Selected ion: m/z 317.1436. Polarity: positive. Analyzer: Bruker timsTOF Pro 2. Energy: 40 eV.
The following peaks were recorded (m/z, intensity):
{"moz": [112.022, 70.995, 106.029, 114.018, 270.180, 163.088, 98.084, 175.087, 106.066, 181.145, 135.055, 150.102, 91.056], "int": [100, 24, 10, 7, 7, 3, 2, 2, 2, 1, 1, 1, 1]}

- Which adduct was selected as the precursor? [M+H]+
- Write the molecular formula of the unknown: C16H20N4OS
- SMILES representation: Cc1nc(CN2CCCN(C(=O)c3ccncc3)CC2)cs1
